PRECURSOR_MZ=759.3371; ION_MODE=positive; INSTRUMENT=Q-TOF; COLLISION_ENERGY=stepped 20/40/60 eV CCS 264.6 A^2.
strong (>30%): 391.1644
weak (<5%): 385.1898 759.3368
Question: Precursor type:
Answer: [2M+Na]+
Question: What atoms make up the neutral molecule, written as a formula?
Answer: C21H24N2O4
